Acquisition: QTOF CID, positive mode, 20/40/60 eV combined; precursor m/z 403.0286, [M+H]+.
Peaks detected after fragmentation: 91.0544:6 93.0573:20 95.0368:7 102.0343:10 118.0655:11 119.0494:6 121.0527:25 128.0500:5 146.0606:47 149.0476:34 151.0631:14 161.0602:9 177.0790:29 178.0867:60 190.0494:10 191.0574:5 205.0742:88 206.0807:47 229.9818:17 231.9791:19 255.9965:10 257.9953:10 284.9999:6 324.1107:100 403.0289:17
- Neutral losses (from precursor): Br (a bromine radical) to 324.1107
- Molecular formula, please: C18H15BrN2O4
- Annotated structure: CC(Oc1ccc(C#N)cc1)C(=O)Nc1cc2c(cc1Br)OCCO2
